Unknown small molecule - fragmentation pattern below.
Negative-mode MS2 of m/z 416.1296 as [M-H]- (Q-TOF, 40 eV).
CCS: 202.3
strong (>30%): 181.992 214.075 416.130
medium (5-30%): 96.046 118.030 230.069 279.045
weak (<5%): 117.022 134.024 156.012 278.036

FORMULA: C20H23N3O5S
SMILES: Cc1nc(C)c(C(=O)Nc2ccc(S(=O)(=O)N3CC4CC5CC4C3C5O)cc2)o1
